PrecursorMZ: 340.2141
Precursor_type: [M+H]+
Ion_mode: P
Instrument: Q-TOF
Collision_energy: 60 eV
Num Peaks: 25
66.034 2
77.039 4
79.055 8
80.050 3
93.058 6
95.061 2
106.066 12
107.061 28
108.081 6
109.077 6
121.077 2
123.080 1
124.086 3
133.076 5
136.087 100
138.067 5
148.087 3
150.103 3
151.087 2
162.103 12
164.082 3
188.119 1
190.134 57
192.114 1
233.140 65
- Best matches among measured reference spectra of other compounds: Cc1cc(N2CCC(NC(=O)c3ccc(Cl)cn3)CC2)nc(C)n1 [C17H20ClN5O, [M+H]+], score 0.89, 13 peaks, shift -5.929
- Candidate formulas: C11H27ClFN9 (+1.8 ppm), C19H25N5O (+2.7 ppm), C19H33NS2 (+4.1 ppm), C15H31ClFN3O2 (-6.1 ppm); 21 CHNOPSFCl formulas within 10 ppm
- What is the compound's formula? C19H25N5O
- Precursor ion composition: C19H26N5O+
- Which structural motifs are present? amide, pyridine, piperidine, pyrimidine
- Suggested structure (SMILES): CCc1cccc(C(=O)NC2CCN(c3cc(C)nc(C)n3)CC2)n1
